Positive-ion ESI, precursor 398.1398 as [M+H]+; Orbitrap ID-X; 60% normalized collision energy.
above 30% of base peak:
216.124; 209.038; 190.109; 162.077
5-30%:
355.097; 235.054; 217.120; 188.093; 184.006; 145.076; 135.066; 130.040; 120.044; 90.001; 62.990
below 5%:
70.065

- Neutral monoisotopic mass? 397.1321
- Composition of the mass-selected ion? C18H20N7O2S+
- Peak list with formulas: 209.038 C9H9N2O2S+; 190.109 C9H12N5+; 162.077 C7H8N5+
- Give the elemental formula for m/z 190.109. C9H12N5+
- Determine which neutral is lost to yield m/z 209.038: C9H11N5
- Chemical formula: C18H19N7O2S
- Note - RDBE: 13
- What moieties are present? sulfonamide, benzene ring, piperazine, imidazole, pyrimidine
- Which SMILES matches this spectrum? CCn1cnc2c(N3CCN(C4=NS(=O)(=O)c5ccccc54)CC3)ncnc21
